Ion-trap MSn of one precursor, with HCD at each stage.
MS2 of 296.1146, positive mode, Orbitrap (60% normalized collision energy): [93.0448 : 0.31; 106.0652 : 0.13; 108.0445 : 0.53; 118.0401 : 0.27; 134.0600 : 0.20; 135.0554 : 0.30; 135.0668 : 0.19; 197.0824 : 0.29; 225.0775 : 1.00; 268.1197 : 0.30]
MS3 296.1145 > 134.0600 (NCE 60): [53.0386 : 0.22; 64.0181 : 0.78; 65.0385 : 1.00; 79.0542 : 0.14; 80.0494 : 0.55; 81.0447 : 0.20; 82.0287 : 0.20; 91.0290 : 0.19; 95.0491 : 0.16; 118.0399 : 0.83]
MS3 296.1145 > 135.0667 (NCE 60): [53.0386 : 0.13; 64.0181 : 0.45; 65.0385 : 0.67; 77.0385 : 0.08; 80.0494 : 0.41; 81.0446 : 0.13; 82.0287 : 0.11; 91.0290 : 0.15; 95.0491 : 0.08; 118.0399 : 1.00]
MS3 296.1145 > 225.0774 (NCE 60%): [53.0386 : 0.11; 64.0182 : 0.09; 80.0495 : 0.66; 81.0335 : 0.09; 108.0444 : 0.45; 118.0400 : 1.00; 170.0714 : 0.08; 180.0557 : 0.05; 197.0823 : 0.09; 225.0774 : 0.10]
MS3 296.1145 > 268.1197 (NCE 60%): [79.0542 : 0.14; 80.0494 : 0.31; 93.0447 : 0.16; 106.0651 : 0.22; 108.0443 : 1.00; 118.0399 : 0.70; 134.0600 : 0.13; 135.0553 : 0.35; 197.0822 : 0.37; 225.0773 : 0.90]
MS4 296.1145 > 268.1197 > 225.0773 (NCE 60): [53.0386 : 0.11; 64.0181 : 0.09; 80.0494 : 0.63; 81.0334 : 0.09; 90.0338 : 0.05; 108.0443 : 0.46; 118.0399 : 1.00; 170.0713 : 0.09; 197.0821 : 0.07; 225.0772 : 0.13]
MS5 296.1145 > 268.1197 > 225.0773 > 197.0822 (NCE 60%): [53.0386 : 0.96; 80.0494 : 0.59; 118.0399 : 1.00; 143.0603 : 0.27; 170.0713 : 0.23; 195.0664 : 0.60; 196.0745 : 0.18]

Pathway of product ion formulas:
C15H14N5O2+ -(C7H6N4O)-> C8H8NO+
C15H14N5O2+ -(C9H7NO2)-> C6H7N4+
C15H14N5O2+ -(C3H5NO)-> C12H9N4O+
C15H14N5O2+ -(CO)-> C14H14N5O+ -(C2H5N)-> C12H9N4O+ -(CO)-> C11H9N4+
Adduct: [M+H]+
Formula: C15H13N5O2
Smiles: CC1Oc2ccc(Nc3ncnc4[nH]ccc34)cc2NC1=O
